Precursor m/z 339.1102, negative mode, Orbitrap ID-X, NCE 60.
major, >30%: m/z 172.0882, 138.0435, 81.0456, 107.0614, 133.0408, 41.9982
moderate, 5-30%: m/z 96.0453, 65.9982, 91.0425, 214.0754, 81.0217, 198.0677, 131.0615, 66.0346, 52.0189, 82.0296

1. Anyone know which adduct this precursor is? [M-H]-
2. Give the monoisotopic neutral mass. 340.1172
3. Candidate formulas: C17H16N4O4 (+0.9 ppm), C13H23F2N2O2PS (-3.3 ppm), C12H25ClN4OS2 (+4.8 ppm); 35 CHNOPSFCl formulas within 5 ppm
4. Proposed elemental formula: C17H16N4O4
5. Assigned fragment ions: 172.0882 C10H10N3-; 138.0435 C6H6N2O2-; 96.0453 C5H6NO-; 81.0456 C4H5N2-; 41.9982 CNO-
6. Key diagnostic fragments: 41.9982 = cyanate
7. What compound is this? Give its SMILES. Cc1noc(C)c1C(=O)Nc1cccc(-n2ncc(C(=O)O)c2C)c1
